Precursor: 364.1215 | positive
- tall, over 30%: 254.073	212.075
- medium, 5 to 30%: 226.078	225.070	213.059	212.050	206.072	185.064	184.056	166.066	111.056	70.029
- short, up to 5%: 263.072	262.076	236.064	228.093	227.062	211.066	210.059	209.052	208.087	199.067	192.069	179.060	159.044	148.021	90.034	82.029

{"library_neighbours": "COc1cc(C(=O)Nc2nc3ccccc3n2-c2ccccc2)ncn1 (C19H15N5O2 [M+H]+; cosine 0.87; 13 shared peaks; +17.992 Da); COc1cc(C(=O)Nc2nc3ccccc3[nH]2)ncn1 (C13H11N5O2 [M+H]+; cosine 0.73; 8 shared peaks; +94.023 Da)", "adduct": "[M+H]+", "formula": "C19H14FN5O2", "groups": "amide, methoxy, benzene ring, imidazole, pyrimidine, aryl fluoride", "smiles": "COc1cc(C(=O)Nc2nc3ccccc3n2-c2ccccc2F)ncn1", "name": "N-[1-(2-fluorophenyl)-1H-1,3-benzodiazol-2-yl]-6-methoxypyrimidine-4-carboxamide", "instrument": "Bruker timsTOF Pro 2", "collision_energy": "60 eV", "ccs": "181.0"}
